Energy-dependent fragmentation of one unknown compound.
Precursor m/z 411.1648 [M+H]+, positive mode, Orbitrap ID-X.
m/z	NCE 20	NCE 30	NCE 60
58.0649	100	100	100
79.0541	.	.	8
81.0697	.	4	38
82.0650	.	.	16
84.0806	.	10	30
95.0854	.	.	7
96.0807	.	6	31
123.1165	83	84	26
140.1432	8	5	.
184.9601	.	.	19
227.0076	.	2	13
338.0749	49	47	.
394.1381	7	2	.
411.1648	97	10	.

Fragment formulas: 338.0749 C16H21BrNO2+; 227.0076 C10H12BrO+; 184.9601 C7H6BrO+; 123.1165 C9H15+; 96.0807 C6H10N+; 84.0806 C5H10N+; 82.0650 C5H8N+; 81.0697 C6H9+. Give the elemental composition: C20H31BrN2O2. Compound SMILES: CC(C)c1ccc(OCC(=O)NC2CC(C)(C)NC(C)(C)C2)c(Br)c1.
